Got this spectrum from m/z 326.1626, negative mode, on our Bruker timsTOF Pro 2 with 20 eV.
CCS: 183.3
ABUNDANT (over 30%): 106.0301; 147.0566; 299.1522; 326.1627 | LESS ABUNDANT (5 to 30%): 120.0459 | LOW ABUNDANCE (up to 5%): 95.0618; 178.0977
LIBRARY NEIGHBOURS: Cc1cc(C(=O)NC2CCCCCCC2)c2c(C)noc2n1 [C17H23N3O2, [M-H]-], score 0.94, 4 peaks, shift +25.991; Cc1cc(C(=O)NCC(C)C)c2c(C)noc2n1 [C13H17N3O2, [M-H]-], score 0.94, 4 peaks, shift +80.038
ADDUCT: [M-H]-
NEUTRAL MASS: 327.1695
FORMULA: C17H21N5O2
PRECURSOR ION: C17H20N5O2-
GROUPS: amide; pyridine; pyrazole
SMILES: Cc1cc(C(=O)NCCCn2nc(C)cc2C)c2c(C)noc2n1
